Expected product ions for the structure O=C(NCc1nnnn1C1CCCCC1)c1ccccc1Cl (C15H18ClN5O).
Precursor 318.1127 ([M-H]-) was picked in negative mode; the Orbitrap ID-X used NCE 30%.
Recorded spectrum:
42.0095 401
123.0929 999
178.0988 53
192.0098 25
236.0349 274 C9H7ClN5O-
318.1138 372 C15H17ClN5O-
